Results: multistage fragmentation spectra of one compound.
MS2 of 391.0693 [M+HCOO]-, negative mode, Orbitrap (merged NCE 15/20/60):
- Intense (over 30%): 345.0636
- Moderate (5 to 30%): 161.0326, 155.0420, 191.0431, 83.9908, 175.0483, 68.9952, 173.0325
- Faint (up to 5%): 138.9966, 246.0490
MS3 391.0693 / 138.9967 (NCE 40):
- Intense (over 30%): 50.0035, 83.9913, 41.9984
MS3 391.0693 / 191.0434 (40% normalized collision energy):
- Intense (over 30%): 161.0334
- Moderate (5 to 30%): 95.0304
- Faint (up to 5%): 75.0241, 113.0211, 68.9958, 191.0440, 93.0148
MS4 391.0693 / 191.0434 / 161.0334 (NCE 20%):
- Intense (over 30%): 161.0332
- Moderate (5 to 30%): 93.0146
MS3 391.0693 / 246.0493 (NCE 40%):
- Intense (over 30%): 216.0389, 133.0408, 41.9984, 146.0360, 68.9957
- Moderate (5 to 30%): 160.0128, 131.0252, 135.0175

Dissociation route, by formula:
C14H14F3N4O4S-, minus C9H11F3N2O3 gives C5H3N2OS-
C14H14F3N4O4S-, minus C7H8N2O3S gives C7H6F3N2O-, minus CH2O gives C6H4F3N2-
C14H14F3N4O4S-, minus C5H7NO2S gives C9H7F3N3O2-
Question: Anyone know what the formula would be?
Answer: C13H13F3N4O2S
Question: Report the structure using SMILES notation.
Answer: O=C(Cn1nc(C(F)(F)F)c2c1CCOC2)NCc1nccs1
